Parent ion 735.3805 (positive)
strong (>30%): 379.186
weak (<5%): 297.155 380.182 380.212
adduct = [2M+Na]+
neutral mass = 356.1961
formula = C18H24N6O2
instrument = Bruker timsTOF Pro 2
collision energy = 60 eV
ccs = 268.0
